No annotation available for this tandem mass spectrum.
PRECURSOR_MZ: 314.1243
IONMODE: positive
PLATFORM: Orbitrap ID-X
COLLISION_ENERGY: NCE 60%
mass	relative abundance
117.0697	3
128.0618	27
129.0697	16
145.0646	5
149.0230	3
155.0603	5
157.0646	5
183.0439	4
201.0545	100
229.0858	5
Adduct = [M+H]+
Formula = C15H15N5O3
Rdbe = 11
Smiles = CCOC(=O)c1ccc(-c2ccc(CNc3nn[nH]n3)o2)cc1
